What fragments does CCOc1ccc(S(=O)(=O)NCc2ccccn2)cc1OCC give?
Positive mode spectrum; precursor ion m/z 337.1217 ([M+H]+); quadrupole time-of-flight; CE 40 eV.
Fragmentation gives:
>30%: 91.0541 [C7H7+]; 109.0648 [C7H9O+]; 125.0237; 165.0913 [C10H13O2+]. 5-30%: 79.0541; 81.0700; 92.0495 [C6H6N+]; 95.0491; 107.0493 [C7H7O+]; 107.0606 [C6H7N2+]; 109.0284; 119.0497 [C8H7O+]; 137.0601 [C8H9O2+]; 153.0551; 171.0225 [C6H7N2O2S+]. <5%: 136.0520 [C8H8O2+].
